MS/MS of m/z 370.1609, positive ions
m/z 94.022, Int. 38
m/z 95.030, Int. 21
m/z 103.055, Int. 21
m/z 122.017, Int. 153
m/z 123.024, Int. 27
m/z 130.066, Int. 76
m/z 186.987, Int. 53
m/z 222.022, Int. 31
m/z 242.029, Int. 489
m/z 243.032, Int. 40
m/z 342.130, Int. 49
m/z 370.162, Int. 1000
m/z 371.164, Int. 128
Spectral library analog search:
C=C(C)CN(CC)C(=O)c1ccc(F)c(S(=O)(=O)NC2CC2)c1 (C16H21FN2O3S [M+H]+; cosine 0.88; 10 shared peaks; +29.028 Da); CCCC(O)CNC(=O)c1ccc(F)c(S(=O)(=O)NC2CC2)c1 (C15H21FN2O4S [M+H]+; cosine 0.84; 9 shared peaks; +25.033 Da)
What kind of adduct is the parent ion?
[M+H]+
Monoisotopic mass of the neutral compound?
369.1522
Determine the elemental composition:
C17H24FN3O3S
What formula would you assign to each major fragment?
342.130 C15H21FN3O3S+, 242.029 C10H9FNO3S+, 222.022 C10H8NO3S+, 186.987 C7H4FO3S+
Neutral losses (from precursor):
C2H4 (ethylene) to 342.130
SMILES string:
CCCN(C(=O)c1ccc(F)c(S(=O)(=O)NC2CC2)c1)C1CCNC1
Instrument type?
Bruker timsTOF Pro 2
Collision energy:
20/40/60 eV combined
Collision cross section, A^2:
192.4
